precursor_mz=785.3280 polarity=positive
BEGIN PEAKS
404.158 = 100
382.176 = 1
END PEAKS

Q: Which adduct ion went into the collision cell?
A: [2M+Na]+
Q: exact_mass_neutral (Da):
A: 381.1689
Q: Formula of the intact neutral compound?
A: C21H23N3O4
Q: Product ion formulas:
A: 404.158 C21H23N3NaO4+
Q: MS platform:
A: Bruker timsTOF Pro 2
Q: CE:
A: 40 eV
Q: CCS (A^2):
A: 269.5
